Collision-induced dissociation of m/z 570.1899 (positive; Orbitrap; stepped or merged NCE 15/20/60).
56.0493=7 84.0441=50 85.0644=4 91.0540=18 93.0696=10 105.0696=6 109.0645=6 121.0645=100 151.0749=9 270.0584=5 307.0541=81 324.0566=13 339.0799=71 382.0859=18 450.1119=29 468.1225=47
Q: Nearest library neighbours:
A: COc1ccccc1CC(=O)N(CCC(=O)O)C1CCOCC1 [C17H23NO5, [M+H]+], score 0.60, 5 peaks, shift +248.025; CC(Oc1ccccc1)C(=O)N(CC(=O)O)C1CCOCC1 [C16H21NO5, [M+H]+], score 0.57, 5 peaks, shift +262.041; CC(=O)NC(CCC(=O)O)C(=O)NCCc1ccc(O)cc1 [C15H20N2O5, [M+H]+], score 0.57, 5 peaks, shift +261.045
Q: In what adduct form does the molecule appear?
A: [M+H]+
Q: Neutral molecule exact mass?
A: 569.1832
Q: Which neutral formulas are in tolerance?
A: C31H27F4NO5 (+0.2 ppm), C28H31N3O8S (-1.0 ppm), C22H37Cl2N5O6S (-2.7 ppm); 279 CHNOPSFCl formulas within 5 ppm
Q: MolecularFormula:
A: C28H31N3O8S
Q: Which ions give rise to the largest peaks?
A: 468.1225 C23H22N3O6S+; 450.1119 C23H20N3O5S+; 121.0645 C8H9O+
Q: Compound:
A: Firsocostat
Q: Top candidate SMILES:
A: COc1ccccc1C(Cn1c(=O)n(C(C)(C)C(=O)O)c(=O)c2c(C)c(-c3ncco3)sc21)OC1CCOCC1
